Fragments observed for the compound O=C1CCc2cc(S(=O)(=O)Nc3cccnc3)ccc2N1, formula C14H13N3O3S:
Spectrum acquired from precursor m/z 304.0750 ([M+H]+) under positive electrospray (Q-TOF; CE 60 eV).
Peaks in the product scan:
m/e: 66.034 67.042 93.045 94.052 118.065
Abundance: 2 84 31 100 2
